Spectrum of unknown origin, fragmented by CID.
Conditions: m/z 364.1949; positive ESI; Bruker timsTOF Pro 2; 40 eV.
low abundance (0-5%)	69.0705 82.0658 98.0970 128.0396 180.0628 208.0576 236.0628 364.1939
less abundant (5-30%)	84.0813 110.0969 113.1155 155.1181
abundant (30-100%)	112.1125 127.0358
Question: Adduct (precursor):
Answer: [M+H]+
Question: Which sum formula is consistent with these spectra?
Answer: C18H23F2N5O
Question: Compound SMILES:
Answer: CCN1CCC(NC(=O)c2nnn(Cc3ccc(F)cc3F)c2C)CC1
